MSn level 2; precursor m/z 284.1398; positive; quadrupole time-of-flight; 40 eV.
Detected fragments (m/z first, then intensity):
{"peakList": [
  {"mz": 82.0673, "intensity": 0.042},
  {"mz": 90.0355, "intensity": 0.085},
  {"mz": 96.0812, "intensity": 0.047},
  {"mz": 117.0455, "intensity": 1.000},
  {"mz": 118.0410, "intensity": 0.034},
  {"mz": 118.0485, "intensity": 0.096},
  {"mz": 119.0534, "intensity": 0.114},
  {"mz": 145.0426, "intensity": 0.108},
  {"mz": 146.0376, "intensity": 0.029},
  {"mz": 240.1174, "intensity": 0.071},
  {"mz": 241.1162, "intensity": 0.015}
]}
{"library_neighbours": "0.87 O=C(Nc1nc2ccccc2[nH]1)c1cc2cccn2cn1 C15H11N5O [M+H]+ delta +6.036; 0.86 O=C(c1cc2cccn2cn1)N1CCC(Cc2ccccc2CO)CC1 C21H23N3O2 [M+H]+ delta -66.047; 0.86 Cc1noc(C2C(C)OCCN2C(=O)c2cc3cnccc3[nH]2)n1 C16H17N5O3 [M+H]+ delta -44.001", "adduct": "[M+H-H2O]+", "formula": "C16H19N3O3", "fragments": "117.0455 C7H5N2+; 96.0812 C6H10N+; 90.0355 C6H4N+", "name": "3-[1-(5-cyano-6-methylpyridine-2-carbonyl)piperidin-3-yl]propanoic acid", "smiles": "Cc1nc(C(=O)N2CCCC(CCC(=O)O)C2)ccc1C#N"}
